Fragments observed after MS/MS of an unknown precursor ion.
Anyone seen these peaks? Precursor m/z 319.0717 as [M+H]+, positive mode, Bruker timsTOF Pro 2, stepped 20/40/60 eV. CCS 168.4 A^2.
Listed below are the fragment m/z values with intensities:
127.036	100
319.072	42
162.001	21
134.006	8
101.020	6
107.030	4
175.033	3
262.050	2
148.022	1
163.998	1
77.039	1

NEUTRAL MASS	318.0638
PRECURSOR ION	C16H13F2N2OS+
FRAGMENTS	162.001 C8H4NOS+, 134.006 C7H4NS+, 127.036 C7H5F2+, 107.030 C7H4F+
FORMULA	C16H12F2N2OS
RDBE	11
GROUPS	amide, benzene ring, thiazole, aryl fluoride
SMILES	CN(Cc1c(F)cccc1F)C(=O)c1ccc2ncsc2c1
